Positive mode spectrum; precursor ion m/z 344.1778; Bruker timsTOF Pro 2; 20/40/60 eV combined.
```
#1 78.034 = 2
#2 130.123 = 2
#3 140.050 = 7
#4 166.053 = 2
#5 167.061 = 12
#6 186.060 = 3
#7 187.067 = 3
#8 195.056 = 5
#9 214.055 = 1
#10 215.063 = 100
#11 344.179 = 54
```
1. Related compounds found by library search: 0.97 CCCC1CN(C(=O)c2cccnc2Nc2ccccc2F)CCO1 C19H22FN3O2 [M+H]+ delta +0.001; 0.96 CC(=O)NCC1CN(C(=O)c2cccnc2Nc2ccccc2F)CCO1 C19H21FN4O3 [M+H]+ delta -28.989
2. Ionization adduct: [M+H]+
3. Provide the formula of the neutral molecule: C19H22FN3O2
4. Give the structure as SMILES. c1(Nc2ncccc2C(=O)N2CC(C)OC(C)(C)C2)ccccc1F
